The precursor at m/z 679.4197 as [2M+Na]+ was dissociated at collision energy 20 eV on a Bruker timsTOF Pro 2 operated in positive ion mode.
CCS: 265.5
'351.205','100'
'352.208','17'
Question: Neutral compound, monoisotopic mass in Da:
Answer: 328.2151
Question: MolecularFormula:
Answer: C20H28N2O2
